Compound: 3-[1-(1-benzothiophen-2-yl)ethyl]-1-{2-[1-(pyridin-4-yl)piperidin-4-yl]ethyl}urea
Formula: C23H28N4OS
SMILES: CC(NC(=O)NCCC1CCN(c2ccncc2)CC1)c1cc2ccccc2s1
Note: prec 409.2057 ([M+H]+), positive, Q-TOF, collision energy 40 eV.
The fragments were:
128.0626	4
161.0428	100
163.0385	5
189.1384	2
206.1658	27
232.1450	76
249.1715	16
409.2061	20
